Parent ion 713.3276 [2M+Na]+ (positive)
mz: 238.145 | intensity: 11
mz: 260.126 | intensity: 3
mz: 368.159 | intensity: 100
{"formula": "C18H23N3O4", "smiles": "O=C(CCc1nc(-c2ccco2)no1)N1CCC(C2CCOC2)CC1", "name": "3-[3-(furan-2-yl)-1,2,4-oxadiazol-5-yl]-1-[4-(oxolan-3-yl)piperidin-1-yl]propan-1-one", "instrument": "Bruker timsTOF Pro 2", "collision_energy": "20/40/60 eV combined", "ccs": "253.9"}
